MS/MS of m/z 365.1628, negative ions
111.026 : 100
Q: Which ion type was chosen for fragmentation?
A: [M+HCOO]-
Q: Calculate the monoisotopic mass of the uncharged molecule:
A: 320.1649
Q: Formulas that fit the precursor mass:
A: C16H21FN4O2 (-0.8 ppm), C9H21FN10S (-2.9 ppm), C15H28O5S (-3.6 ppm), C13H25ClN4O3 (+9.6 ppm); 29 CHNOPSFCl formulas within 10 ppm
Q: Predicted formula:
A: C16H21FN4O2
Q: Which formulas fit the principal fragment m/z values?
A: 111.026 C6H4FO-
Q: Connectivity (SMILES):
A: CC(COc1ccccc1F)NC(=O)NC(C)c1cnn(C)c1
Q: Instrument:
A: Bruker timsTOF Pro 2
Q: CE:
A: 60 eV
Q: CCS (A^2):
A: 191.6
